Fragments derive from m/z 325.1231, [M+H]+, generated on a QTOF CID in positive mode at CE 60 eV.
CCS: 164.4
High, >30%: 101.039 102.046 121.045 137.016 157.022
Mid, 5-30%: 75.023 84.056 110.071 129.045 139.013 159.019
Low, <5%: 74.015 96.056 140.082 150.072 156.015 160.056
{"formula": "C15H18ClFN4O", "groups": "tertiary amine, benzene ring, morpholine, aryl fluoride, aryl chloride", "smiles": "Cn1cnnc1C1CN(CCc2c(F)cccc2Cl)CCO1"}
